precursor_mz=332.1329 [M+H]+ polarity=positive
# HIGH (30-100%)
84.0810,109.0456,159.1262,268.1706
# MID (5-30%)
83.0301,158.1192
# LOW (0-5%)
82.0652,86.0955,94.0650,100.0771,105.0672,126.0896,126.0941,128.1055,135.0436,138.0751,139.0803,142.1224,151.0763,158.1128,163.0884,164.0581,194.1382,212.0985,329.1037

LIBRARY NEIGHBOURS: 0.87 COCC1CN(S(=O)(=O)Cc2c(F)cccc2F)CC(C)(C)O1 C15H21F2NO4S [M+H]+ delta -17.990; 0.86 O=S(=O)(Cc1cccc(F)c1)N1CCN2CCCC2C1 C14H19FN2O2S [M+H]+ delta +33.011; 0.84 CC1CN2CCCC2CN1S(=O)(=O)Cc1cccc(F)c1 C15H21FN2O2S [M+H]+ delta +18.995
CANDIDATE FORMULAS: C15H22FNO4S (+0.8 ppm), C14H21NO8 (-3.3 ppm), C10H18ClN9O2 (-4.8 ppm), C13H21F4NO2S (+8.2 ppm); 50 CHNOPSFCl formulas within 10 ppm
FORMULA: C15H22FNO4S
FRAGMENTS: 159.1262 C8H17NO2+, 109.0456 C7H6F+, 84.0810 C5H10N+
SMILES: COCC1CN(S(=O)(=O)Cc2cccc(F)c2)CC(C)(C)O1
INSTRUMENT: Bruker timsTOF Pro 2
COLLISION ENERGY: stepped 20/40/60 eV
CCS: 167.4
